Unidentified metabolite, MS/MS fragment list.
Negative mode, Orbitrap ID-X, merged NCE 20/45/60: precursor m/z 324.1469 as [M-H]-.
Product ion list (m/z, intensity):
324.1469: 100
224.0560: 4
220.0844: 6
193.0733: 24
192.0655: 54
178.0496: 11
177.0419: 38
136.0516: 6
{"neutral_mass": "325.1539", "precursor_ion": "C17H18N5O2-", "fragments": "220.0844 C9H10N5O2-; 193.0733 C8H9N4O2-; 192.0655 C8H8N4O2-; 178.0496 C7H6N4O2-; 177.0419 C7H5N4O2-", "formula": "C17H19N5O2", "rdbe": "11", "groups": "tertiary amine, benzene ring, imidazole, pyrimidine", "smiles": "Cn1c(=O)c2[nH]c(CN3CCc4ccccc4C3)nc2n(C)c1=O"}
